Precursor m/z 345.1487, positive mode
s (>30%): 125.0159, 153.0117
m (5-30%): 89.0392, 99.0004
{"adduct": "[M+H]+", "formula": "C18H21ClN4O", "fragments": "153.0117 C8H6ClO+, 125.0159 C7H6Cl+, 89.0392 C7H5+", "smiles": "Cc1cc(C(=O)N2CCC(n3ncc4c3CNC4)CC2)ccc1Cl", "instrument": "Bruker timsTOF Pro 2", "collision_energy": "60 eV", "ccs": "179.4"}
